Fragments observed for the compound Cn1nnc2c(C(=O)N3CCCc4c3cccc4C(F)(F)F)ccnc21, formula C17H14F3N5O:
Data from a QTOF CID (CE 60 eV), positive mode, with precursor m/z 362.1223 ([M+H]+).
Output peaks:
78.035	100
105.046	5
133.051	3	C6H5N4+
161.047	30	C7H5N4O+
179.058	3
180.062	3	C10H8F2N+
200.068	10	C10H9F3N+
CCS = 177.4
